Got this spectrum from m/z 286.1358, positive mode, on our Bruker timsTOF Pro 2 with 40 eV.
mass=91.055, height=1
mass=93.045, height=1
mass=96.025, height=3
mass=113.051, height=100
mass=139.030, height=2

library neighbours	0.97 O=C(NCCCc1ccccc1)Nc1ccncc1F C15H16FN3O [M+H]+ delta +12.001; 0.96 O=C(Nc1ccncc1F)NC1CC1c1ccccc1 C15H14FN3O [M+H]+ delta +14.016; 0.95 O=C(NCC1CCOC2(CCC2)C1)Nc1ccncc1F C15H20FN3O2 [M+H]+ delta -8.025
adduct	[M+H]+
formula	C16H16FN3O
rdbe	10
groups	urea; benzene ring; pyridine; aryl fluoride
smiles	O=C(NCC1CC1c1ccccc1)Nc1ccncc1F
